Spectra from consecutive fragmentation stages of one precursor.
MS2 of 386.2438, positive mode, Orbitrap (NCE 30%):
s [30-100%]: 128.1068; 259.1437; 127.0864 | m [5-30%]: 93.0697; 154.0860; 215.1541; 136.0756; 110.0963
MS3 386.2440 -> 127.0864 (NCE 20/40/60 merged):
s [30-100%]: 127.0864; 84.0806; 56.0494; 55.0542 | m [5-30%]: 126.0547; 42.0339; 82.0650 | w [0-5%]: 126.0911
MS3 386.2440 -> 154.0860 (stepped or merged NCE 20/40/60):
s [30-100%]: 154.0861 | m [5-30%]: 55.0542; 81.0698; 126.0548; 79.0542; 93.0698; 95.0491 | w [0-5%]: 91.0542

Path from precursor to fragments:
C22H32N3O3+ -(C16H21NO2)-> C6H11N2O+
C22H32N3O3+ -(C14H20N2O)-> C8H12NO2+
- Ion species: [M+H]+
- Predicted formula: C22H31N3O3
- Structural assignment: O=C(CCc1ccccc1)N1CCC(NC(=O)N2CCC3(CCO3)CC2)CC1
